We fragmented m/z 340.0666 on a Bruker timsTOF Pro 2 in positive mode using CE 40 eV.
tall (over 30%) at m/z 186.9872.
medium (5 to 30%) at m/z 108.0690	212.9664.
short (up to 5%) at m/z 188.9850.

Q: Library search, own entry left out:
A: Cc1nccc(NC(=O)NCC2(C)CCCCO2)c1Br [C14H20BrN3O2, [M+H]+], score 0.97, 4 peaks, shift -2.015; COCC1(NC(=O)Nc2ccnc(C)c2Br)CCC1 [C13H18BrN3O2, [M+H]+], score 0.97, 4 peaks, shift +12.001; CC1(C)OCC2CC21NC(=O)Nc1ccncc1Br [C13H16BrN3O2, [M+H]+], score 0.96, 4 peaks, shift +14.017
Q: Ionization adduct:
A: [M+H]+
Q: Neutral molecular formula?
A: C14H18BrN3O2
Q: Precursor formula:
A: C14H19BrN3O2+
Q: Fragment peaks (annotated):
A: 212.9664 C7H6BrN2O+, 186.9872 C6H8BrN2+, 108.0690 C6H8N2+
Q: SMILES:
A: c1cc(NC(=O)NC2CCOC2C2CC2)c(Br)c(C)n1
Q: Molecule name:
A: rac-1-(3-bromo-2-methylpyridin-4-yl)-3-[(2R,3S)-2-cyclopropyloxolan-3-yl]urea
